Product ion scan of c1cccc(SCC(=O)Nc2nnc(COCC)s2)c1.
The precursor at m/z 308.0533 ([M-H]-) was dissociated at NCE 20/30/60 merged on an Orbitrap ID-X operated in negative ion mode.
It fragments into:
peak_mz = [41.0140,57.9751,72.9860,82.0165,109.0111,117.0452,149.0059,158.0387,191.0277,234.0695,308.0526];
height = [9,29,8,2,17,6,16,69,49,3,100];
